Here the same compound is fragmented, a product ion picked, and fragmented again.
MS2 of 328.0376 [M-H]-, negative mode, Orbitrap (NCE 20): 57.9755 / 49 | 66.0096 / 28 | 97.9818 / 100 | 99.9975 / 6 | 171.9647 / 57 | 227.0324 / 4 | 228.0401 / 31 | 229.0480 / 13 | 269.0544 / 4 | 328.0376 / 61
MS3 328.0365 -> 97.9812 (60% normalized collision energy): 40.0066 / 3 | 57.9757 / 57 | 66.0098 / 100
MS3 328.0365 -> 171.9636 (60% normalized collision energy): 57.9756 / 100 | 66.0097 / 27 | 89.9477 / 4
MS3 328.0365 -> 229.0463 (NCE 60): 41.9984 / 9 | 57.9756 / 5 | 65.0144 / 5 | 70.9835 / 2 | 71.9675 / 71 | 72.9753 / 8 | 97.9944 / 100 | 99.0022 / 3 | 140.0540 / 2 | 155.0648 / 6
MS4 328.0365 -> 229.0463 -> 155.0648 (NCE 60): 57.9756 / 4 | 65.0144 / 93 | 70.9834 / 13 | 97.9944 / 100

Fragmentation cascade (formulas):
C11H14N5OS3- -(C9H14N2OS2)-> C2N3S-
C11H14N5OS3- -(C7H12N2S)-> C4H2N3OS2-
C11H14N5OS3- -(C2HN3S)-> C9H13N2OS2- -(C2H2OS)-> C7H11N2S-
1. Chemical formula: C11H15N5OS3
2. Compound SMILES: CC(C)(C)c1csc(NC(=O)CSc2nnc(N)s2)n1
